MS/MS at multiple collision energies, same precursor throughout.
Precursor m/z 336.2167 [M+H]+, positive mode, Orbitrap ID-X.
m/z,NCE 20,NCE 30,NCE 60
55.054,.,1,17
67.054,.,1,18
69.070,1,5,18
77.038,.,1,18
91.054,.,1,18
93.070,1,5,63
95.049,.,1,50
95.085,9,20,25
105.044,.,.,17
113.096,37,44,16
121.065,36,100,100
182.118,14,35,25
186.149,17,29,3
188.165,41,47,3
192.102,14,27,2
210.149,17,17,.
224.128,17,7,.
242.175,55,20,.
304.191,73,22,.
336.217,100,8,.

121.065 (C8H9O+) becomes the base peak at high energy, while 336.217 (C19H30NO4+) holds that role at low energy.
Key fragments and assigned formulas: 304.191 C18H26NO3+; 242.175 C13H24NO3+; 224.128 C12H18NO3+; 210.149 C12H20NO2+; 192.102 C11H14NO2+; 188.165 C10H22NO2+; 186.149 C10H20NO2+; 182.118 C10H16NO2+. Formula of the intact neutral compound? C19H29NO4. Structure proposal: O=C(C(C)Oc1ccccc1)N(CCOC)CC1(C)CCOCC1. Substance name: N-(2-methoxyethyl)-N-[(4-methyloxan-4-yl)methyl]-2-phenoxypropanamide.
